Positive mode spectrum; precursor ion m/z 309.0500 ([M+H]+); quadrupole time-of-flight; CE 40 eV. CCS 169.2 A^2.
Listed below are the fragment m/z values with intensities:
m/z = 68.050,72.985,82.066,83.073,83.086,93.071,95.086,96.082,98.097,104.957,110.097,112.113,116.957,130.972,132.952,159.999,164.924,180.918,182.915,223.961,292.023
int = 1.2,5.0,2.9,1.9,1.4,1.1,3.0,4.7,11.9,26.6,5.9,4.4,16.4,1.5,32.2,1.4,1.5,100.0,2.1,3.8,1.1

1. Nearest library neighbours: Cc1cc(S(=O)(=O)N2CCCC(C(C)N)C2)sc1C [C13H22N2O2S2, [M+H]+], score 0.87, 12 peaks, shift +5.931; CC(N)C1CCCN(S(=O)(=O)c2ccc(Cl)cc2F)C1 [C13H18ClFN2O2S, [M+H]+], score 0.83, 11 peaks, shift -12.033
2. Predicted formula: C11H17ClN2O2S2
3. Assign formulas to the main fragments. 223.961 C6H7ClNO2S2+; 180.918 C4H2ClO2S2+; 116.957 C4H2ClS+; 112.113 C7H14N+; 110.097 C7H12N+; 98.097 C6H12N+; 96.082 C6H10N+; 72.985 CHN2S+
4. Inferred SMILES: C1CCN(S(=O)(=O)c2ccc(Cl)s2)C(CN)C1C
